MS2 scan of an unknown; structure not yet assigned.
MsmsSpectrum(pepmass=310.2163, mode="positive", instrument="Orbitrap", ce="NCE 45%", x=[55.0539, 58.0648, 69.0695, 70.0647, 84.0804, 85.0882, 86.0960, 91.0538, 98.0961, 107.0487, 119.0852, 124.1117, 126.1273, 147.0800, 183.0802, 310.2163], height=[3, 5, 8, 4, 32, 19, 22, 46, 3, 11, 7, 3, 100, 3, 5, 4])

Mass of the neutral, [M+H]+ basis: 310.2163 - 1.0073 = 309.2090 Da
Mass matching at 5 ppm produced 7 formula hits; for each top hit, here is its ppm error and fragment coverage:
C11H25F2N7O +0.5 ppm, 75%
C21H27NO -0.8 ppm, 100%
C13H29ClFN5 -1.7 ppm, 75%
C14H24FN7 +4.2 ppm, 93%
C18H28FNO2 -4.5 ppm, 98%
Given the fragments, C21H27NO is the most plausible formula (-0.8 ppm; RDBE 9).
Major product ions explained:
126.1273 C8H16N+, loss of C13H12O
119.0852 C9H11+, loss of C12H17NO
107.0487 C7H7O+, loss of C14H21N
91.0538 C7H7+, loss of C14H21NO; benzyl/tropylium
86.0960 C5H12N+, loss of C16H16O
85.0882 C5H11N+, loss of C16H17O
84.0804 C5H10N+, loss of C16H18O; tetrahydropyridinium (piperidine type)
69.0695 C5H9+, loss of C16H19NO
58.0648 C3H8N+, loss of C18H20O
Identified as Benproperine (C21H27NO); SMILES: c1cccc(Cc2ccccc2)c1OCC(C)N1CCCCC1
